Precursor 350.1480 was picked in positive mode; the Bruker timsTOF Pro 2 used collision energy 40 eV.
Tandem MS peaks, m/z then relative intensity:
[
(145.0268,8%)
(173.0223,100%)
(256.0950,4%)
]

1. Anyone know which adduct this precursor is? [M+H]+
2. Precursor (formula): C18H19F3N3O+
3. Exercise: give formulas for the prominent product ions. 256.0950 C13H13F3NO+, 173.0223 C8H4F3O+, 145.0268 C7H4F3+
4. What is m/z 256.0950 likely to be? C13H13F3NO+
5. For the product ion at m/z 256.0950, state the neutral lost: C5H6N2
6. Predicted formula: C18H18F3N3O
7. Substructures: amide; benzene ring; pyridine; piperidine; trifluoromethyl
8. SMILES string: O=C(c1ccc(C(F)(F)F)cc1)N1CCC(Nc2cccnc2)CC1
9. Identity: N-{1-[4-(trifluoromethyl)benzoyl]piperidin-4-yl}pyridin-3-amine
